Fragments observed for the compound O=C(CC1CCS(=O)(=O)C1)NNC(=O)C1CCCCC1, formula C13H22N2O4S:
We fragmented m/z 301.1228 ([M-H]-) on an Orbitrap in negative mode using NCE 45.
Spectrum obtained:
mz                  relative abundance
63.9619             57
64.9697             24
78.9853             22
95.0497             3
141.1027            100
159.0114            10
235.1443            3
237.1599            4
301.1220            6
